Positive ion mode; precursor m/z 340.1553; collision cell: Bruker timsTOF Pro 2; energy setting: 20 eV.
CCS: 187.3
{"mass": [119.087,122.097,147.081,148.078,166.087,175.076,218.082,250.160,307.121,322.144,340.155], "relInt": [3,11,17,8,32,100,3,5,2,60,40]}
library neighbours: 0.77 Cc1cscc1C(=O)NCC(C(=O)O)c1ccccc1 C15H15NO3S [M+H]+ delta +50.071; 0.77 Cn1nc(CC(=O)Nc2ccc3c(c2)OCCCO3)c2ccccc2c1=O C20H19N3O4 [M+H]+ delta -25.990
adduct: [M+H]+
neutral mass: 339.1471
candidate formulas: C20H21NO4 (+2.8 ppm), C8H21F4N7OS (+4.7 ppm), C15H27F2NOS2 (-6.5 ppm); 47 CHNOPSFCl formulas within 10 ppm
formula: C20H21NO4
precursor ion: C20H22NO4+
fragments: 322.144 C20H20NO3+; 175.076 C11H11O2+; 166.087 C9H12NO2+
smiles: Cc1cc2c(cc1C)C(C(=O)Nc1cc(C(=O)O)c(C)cc1C)CO2
name: 5-(5,6-dimethyl-2,3-dihydro-1-benzofuran-3-amido)-2,4-dimethylbenzoic acid
